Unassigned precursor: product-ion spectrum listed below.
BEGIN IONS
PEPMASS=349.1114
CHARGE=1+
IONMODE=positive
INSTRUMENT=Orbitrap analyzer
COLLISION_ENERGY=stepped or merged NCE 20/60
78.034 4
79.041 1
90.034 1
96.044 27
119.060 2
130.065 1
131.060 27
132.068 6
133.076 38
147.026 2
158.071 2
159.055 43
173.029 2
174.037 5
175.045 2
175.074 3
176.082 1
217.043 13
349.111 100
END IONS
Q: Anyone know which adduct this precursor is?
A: [M+H]+
Q: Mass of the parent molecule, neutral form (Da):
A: 348.1045
Q: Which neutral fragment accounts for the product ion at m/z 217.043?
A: C8H8N2
Q: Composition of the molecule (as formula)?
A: C19H16N4OS
Q: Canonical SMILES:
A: Cc1nc2ccccn2c1C(=O)NCc1cncc(-c2cccs2)c1
